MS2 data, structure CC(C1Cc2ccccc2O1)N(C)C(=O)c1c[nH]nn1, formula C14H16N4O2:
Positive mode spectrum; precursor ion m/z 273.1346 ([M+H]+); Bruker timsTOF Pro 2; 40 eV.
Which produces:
147.0810/18%|145.0654/6%|133.0285/8%|132.0570/8%|128.0630/4%|119.0861/10%|117.0701/5%|107.0495/21%|96.0198/28%|91.0546/100%|77.0389/5%|70.0290/7%
Collision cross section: 161.8
